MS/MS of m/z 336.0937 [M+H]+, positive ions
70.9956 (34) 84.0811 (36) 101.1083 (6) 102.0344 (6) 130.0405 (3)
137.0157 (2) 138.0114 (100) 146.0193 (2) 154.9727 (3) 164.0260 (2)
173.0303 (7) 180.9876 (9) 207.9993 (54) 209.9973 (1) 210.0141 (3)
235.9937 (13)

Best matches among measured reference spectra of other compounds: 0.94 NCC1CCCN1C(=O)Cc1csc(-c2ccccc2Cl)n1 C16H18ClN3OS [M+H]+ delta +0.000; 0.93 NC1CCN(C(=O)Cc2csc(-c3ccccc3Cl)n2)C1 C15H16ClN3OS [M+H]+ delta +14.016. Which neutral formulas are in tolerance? C16H18ClN3OS (+1.5 ppm), C15H20Cl2FNO2 (+2.7 ppm), C10H19F2NO7S (+4.2 ppm), C11H20F3NO3S2 (+8.2 ppm); 79 CHNOPSFCl formulas within 10 ppm. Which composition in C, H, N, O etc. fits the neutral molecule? C16H18ClN3OS. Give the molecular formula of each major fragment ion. 235.9937 C11H7ClNOS+, 210.0141 C10H9ClNS+, 207.9993 C10H7ClNS+, 173.0303 C10H7NS+, 101.1083 C5H13N2+, 84.0811 C5H10N+. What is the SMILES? NCC1CCN(C(=O)Cc2csc(-c3ccccc3Cl)n2)C1. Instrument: Bruker timsTOF Pro 2. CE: 60 eV. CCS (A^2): 173.9.
